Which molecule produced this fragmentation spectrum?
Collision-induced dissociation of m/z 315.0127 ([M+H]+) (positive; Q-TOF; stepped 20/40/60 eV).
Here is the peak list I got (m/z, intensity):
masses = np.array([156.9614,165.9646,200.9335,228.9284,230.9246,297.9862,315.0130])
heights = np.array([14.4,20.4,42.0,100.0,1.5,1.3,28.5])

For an [M+H]+ ion, the uncharged species has mass 315.0127 - 1.0073 = 314.0054 Da.
10 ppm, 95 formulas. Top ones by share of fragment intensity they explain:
C8H9ClF2N4O3S +0.7 ppm, 99%
C7H9F2N4O4PS +1.3 ppm, 99%
C13H12Cl2N2OS +2.2 ppm, 99%
C6H11ClF3N2O5P +2.6 ppm, 99%
C12H12ClN2O2PS +2.7 ppm, 99%
Result: C13H12Cl2N2OS (+2.2 ppm, RDBE 8). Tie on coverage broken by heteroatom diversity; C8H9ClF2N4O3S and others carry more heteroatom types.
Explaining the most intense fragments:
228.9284 C9H3Cl2OS+, loss of C4H10N2
200.9335 C8H3Cl2S+, loss of C5H10N2O
165.9646 C8H3ClS+, loss of C5H10ClN2O
It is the C13H12Cl2N2OS compound drawn as NC1CCN(C(=O)c2sc3cc(Cl)ccc3c2Cl)C1.
